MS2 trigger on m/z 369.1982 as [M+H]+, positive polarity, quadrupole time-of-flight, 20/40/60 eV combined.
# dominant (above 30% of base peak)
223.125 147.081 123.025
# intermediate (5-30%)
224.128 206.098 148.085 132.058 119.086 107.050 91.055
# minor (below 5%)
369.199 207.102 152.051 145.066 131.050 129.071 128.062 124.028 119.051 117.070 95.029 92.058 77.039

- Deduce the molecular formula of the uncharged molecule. C22H25FN2O2
- Molecular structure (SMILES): O=C(c1ccccc1F)N1CCC(NC2CCCOc3ccccc32)CC1
